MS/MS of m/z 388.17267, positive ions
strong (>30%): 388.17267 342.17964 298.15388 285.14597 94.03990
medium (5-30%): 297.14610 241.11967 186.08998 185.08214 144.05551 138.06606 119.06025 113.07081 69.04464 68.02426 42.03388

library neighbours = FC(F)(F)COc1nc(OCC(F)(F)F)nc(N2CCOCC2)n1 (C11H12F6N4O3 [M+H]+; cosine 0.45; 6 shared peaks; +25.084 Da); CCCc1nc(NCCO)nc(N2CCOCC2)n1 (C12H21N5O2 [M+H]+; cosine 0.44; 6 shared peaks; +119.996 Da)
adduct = [M+H]+
candidate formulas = C15H29ClF2N3O2P (0.0 ppm), C17H21N7O4 (-0.3 ppm), C13H25F3N5O3P (+1.8 ppm), C19H30ClNO3S (+4.9 ppm); 44 CHNOPSFCl formulas within 5 ppm
formula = C17H21N7O4
fragments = 342.17964 C17H22N6O2+, 297.14610 C15H17N6O+, 285.14597 C14H17N6O+, 241.11967 C12H13N6+, 42.03388 C2H4N+
smiles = c1cc(Nc2nc(N3CCOCC3)nc(N3CCOCC3)n2)ccc1[N+](=O)[O-]
instrument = Orbitrap ID-X, MSn scans merged into one pseudo-MS2
collision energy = stepped or merged NCE 20/40/60
